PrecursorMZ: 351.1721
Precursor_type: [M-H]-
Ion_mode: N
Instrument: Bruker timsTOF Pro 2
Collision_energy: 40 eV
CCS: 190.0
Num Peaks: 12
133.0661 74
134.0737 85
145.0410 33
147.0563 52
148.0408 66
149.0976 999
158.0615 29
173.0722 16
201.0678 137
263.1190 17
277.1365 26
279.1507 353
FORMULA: C21H24N2O3
SMILES: CC(Oc1cccc(C(C)(C)C)c1)C(=O)Nc1cccc2c1CNC2=O
